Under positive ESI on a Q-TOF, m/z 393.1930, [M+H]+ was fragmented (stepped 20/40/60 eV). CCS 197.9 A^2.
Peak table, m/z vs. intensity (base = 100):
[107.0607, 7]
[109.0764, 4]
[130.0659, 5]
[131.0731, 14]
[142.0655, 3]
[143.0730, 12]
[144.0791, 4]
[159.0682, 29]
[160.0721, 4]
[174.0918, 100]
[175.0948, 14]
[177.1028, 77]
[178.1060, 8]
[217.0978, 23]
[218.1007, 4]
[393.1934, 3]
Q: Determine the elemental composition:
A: C22H24N4O3
Q: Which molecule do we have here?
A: N-[4-({[2-(5-methoxy-1H-indol-3-yl)ethyl]carbamoyl}amino)phenyl]cyclopropanecarboxamide
Q: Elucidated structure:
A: COc1ccc2[nH]cc(CCNC(=O)Nc3ccc(NC(=O)C4CC4)cc3)c2c1
